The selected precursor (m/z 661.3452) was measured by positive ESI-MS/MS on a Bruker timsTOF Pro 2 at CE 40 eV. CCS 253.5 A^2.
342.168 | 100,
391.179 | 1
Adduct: [2M+Na]+
Formula: C18H25NO4
Fragments: 342.168 C18H25NNaO4+
